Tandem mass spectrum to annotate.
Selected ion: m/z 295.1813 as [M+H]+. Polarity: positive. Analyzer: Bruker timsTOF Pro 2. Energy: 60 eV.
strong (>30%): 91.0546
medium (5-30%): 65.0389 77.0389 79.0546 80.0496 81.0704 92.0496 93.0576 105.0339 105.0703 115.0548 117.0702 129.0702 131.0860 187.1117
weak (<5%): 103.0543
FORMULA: C19H22N2O
SMILES: O=C(NCc1cccnc1)c1ccc(C2CCCCC2)cc1
